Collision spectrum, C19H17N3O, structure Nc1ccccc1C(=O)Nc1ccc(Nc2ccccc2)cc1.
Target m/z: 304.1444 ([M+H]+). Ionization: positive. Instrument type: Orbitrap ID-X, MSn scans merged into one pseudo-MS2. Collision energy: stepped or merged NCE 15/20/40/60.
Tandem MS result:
major, above 30% of base peak | 120.044 / 92.049 / 65.038
moderate, 5-30% | 304.145
minor, below 5% | 211.087
